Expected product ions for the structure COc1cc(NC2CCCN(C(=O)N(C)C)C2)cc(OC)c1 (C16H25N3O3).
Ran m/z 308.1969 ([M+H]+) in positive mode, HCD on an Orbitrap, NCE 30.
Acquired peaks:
Intense (above 30% of base peak): 72.0443 [C3H6NO+]; 110.0600 [C6H8NO+]; 155.1178 [C8H15N2O+]; 263.1389 [C14H19N2O3+]. Moderate (5-30%): 84.0807 [C5H10N+]; 101.0709 [C4H9N2O+]; 218.1178 [C13H16NO2+]; 245.1284 [C14H17N2O2+].
